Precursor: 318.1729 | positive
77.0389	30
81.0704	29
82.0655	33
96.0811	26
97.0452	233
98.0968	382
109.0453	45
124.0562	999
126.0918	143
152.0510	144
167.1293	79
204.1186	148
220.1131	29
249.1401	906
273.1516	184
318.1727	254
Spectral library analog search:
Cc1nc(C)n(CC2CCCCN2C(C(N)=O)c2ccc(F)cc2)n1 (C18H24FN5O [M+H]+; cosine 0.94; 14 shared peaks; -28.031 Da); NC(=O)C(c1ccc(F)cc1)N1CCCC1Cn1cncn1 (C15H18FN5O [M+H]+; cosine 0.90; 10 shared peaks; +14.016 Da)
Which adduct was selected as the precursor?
[M+H]+
Assigned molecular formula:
C16H20FN5O
Best-matching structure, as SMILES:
C(C1CCCCN1C(C(N)=O)c1ccc(F)cc1)n1cncn1
MS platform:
Bruker timsTOF Pro 2
CE:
20/40/60 eV combined
Collision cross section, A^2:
170.1
